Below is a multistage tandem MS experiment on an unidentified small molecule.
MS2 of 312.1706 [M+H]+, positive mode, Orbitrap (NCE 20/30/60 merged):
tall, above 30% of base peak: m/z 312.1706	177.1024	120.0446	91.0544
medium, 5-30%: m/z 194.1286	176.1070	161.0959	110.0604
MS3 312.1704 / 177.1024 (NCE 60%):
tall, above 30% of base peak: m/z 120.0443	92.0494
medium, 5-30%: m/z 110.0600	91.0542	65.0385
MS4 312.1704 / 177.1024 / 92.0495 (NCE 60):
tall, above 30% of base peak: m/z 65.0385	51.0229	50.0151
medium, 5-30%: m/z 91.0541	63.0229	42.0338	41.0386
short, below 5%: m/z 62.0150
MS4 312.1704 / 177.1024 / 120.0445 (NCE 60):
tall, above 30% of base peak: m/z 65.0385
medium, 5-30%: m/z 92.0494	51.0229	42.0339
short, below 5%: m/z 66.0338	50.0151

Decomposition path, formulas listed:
C18H22N3O2+, minus C8H9NO gives C10H13N2O+, minus C4H7NO gives C6H6N+
C18H22N3O2+, minus C8H9NO gives C10H13N2O+, minus C3H7N gives C7H6NO+
1. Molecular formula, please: C18H21N3O2
2. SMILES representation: Cc1ccc(C(=O)NCCCNC(=O)Cc2ccccc2)cn1
